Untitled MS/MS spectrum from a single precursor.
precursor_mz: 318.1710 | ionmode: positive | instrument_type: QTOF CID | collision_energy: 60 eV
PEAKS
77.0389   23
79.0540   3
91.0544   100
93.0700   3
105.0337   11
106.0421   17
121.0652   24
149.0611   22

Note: [M+H]+ assumed; M = 318.1710 - 1.0073 = 317.1637 Da.
10 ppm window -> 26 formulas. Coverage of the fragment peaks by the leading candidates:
C11H23N7O2S +1.0 ppm, 100%
C18H23NO4 +3.2 ppm, 100%
C16H20FN5O -4.6 ppm, 100%
Parsimony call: C18H23NO4 (+3.2 ppm, RDBE 8) beats C11H23N7O2S, which covers the fragments equally but needs more heteroatom kinds.
Fragment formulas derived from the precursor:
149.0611 C9H9O2+, loss of C9H15NO2
121.0652 C8H9O+, loss of C10H15NO3
106.0421 C7H6O+, loss of C11H18NO3
91.0544 C7H7+, loss of C11H17NO4
77.0389 C6H5+, loss of C12H19NO4; phenyl
Fragment-to-structure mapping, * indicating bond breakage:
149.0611 *C(=O)c1ccc(C)c(OC)c1
121.0652 *c1ccc(C)c(OC)c1
91.0544 *c1ccc(C)c(*)c1
Structure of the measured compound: 1-(3-methoxy-4-methylbenzoyl)-octahydro-1H-cyclopenta[b]pyridine-4-carboxylic acid, C18H23NO4, COc1cc(C(=O)N2CCC(C(=O)O)C3CCCC32)ccc1C.
